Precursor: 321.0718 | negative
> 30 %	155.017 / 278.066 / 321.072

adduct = [M-H]-
formula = C15H15FN2O3S
groups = amide; sulfonamide; benzene ring; aryl fluoride
smiles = Cc1ccccc1S(=O)(=O)NC(C(N)=O)c1ccc(F)cc1
instrument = Bruker timsTOF Pro 2
collision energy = 20 eV
ccs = 167.0
